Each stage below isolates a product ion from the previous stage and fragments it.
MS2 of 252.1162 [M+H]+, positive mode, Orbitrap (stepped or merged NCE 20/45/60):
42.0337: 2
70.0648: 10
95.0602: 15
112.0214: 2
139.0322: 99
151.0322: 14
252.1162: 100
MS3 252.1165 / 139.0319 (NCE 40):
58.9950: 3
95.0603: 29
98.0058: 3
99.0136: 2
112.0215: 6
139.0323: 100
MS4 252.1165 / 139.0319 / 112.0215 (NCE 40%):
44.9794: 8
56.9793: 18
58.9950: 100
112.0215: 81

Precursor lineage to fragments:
C12H18N3OS+, minus C6H11NO gives C6H7N2S+, minus CHN gives C5H6NS+
Formula	C12H17N3OS
Smiles	Cc1nc2sccn2c1CNC1CCOCC1
